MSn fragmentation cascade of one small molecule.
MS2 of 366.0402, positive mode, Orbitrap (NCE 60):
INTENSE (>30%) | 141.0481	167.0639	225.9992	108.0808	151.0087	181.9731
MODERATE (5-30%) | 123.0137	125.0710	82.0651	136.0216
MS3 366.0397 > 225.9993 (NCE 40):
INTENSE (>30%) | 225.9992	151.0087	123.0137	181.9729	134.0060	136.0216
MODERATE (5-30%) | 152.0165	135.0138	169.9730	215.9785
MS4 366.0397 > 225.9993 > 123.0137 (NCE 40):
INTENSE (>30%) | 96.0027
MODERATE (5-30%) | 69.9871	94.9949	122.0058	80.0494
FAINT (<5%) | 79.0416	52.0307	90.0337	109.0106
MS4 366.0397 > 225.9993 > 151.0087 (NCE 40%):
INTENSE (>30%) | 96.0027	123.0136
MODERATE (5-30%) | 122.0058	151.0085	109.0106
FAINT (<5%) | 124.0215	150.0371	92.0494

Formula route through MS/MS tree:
C15H16N3O2S3+ -(C6H8N2S)-> C9H8NO2S2+ -(C3H3O2S)-> C6H5NS+
Q: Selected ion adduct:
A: [M+H]+
Q: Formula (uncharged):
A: C15H15N3O2S3
Q: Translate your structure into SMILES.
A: Cc1cc(C)nc(SCCS(=O)(=O)c2nc3ccccc3s2)n1
